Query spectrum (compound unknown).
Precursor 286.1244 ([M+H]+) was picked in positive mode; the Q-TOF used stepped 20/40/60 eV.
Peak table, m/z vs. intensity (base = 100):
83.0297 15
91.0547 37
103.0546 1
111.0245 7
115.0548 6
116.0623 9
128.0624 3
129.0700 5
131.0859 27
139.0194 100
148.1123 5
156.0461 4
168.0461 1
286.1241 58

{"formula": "C17H16FNO2", "smiles": "O=C(c1ccc(O)cc1F)N1CC(Cc2ccccc2)C1", "name": "4-(3-benzylazetidine-1-carbonyl)-3-fluorophenol"}
